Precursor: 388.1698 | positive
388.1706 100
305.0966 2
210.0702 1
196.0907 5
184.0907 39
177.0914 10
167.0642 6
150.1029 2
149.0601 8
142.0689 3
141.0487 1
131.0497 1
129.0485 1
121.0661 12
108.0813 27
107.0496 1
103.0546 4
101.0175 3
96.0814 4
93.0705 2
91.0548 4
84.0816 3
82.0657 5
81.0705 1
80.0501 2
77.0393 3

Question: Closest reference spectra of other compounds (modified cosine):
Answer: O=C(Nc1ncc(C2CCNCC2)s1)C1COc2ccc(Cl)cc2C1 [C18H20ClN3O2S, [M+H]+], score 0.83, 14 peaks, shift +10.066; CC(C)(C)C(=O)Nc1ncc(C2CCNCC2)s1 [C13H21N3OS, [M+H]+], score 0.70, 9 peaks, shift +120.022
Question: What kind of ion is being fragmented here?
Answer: [M+H]+
Question: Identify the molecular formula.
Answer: C20H25N3O3S
Question: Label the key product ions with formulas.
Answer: 184.0907 C8H14N3S+, 177.0914 C11H13O2+, 167.0642 C8H11N2S+, 149.0601 C9H9O2+, 121.0661 C8H9O+
Question: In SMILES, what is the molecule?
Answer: CCOc1ccc2c(c1)CC(C(=O)Nc1ncc(C3CCNCC3)s1)CO2
Question: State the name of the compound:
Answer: 6-ethoxy-N-[5-(piperidin-4-yl)-1,3-thiazol-2-yl]-3,4-dihydro-2H-1-benzopyran-3-carboxamide
Question: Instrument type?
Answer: Bruker timsTOF Pro 2
Question: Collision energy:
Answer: 20/40/60 eV combined
Question: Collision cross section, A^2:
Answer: 184.8
